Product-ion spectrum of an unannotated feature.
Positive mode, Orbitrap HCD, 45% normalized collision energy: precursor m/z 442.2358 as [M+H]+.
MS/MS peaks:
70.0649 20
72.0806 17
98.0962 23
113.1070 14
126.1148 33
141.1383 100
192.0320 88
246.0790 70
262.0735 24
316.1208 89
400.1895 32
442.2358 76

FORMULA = C24H32ClN5O
GROUPS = tertiary amine; aniline nitrogen; benzene ring; piperidine; piperazine; pyrimidine; aryl chloride
SMILES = CC(C)N1CCN(CC#CCOC2CCN(c3ncnc4ccc(Cl)cc34)CC2)CC1
